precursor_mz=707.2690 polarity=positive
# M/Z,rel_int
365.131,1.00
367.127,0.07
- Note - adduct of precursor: [2M+Na]+
- Molecular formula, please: C19H22N2O2S
- MS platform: Bruker timsTOF Pro 2
- Which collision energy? 40 eV
- Collision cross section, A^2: 255.8
